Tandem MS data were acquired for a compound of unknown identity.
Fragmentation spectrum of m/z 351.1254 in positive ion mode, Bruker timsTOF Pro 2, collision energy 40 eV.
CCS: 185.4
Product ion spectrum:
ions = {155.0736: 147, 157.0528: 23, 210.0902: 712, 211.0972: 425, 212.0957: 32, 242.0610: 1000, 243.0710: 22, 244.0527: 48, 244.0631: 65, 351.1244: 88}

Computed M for [M+Na]+: 351.1254 - 22.9892 = 328.1362
formula_candidates=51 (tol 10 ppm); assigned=C17H20N4OS; error=+1.2 ppm; rdbe=10
Sub-formulas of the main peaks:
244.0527 C12H10N3OS+, loss of C5H10NNa
242.0610 C12H13NNaOS+, loss of C5H7N3
The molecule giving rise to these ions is C1(n2cnnc2SC2CCCN(c3ccc(C)cc3)C2=O)CC1 (C17H20N4OS).
